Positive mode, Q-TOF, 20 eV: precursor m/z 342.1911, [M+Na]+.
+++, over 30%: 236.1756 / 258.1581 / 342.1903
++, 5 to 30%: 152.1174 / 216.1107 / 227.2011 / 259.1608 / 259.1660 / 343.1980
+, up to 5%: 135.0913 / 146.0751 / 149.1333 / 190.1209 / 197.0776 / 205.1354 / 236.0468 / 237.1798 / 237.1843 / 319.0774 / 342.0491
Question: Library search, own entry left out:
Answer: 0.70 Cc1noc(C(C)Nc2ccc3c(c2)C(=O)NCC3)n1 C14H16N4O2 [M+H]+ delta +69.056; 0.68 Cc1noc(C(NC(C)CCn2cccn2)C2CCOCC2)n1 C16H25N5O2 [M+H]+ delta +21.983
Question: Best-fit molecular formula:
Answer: C16H25N5O2
Question: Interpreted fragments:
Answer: 258.1581 C13H21N3NaO+; 236.1756 C13H22N3O+; 216.1107 C10H15N3NaO+
Question: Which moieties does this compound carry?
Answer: secondary amine
Question: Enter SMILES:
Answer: c1(C)nc(C2(NCc3noc(C(C)(C)C)n3)CCCCC2)no1
